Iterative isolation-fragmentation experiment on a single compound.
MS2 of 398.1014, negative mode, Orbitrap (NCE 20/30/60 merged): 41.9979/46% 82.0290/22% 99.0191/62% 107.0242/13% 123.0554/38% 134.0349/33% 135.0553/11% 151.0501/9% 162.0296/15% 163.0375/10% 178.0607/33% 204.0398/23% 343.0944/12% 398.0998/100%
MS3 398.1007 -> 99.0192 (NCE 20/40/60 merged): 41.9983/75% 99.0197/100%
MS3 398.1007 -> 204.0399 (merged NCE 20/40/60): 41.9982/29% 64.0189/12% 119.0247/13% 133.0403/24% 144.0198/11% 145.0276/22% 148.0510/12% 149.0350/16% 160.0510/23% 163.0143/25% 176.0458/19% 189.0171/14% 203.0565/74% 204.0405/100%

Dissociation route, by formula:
C19H17ClN5O3- -(C10H11ClN2)-> C9H6N3O3-
1. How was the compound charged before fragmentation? [M-H]-
2. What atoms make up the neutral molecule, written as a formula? C19H18ClN5O3
3. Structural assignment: c12cc(Cl)ccc1[nH]cc2CCNC(=O)Cn1nc(C)c2c(C)onc2c1=O
4. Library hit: N-[2-(5-CHLORO-1H-INDOL-3-YL)ETHYL]-2-{3,4-DIMETHYL-7-OXO-6H,7H-[1,2]OXAZOLO[3,4-D]PYRIDAZIN-6-YL}ACETAMIDE
